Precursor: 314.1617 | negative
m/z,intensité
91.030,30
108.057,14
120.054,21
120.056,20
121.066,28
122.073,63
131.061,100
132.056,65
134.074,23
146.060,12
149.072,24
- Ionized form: [M-H]-
- Neutral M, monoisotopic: 315.1695
- Based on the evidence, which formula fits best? C16H21N5O2
- Elemental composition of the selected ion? C16H20N5O2-
- How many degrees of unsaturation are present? 9
- Functional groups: amide; methoxy; pyridine; pyrrolidine
- Which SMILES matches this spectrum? COC1CC(c2nc(C)n[nH]2)N(C(=O)c2cc(C)c(C)cn2)C1
- Instrument: Bruker timsTOF Pro 2
- Collision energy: 40 eV
- CCS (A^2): 176.5
